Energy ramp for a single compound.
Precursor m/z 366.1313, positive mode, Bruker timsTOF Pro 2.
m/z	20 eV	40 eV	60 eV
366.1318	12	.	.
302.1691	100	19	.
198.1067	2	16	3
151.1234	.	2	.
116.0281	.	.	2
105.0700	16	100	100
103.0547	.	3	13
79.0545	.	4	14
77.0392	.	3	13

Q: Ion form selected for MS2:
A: [M+H]+
Q: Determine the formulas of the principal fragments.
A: 198.1067 C9H16N3S+; 105.0700 C8H9+; 103.0547 C8H7+; 79.0545 C6H7+; 77.0392 C6H5+
Q: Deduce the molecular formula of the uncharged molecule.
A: C17H23N3O2S2
Q: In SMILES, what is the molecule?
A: c1cccc(C)c1CS(=O)(=O)Nc1nnc(CC2CCCCC2)s1
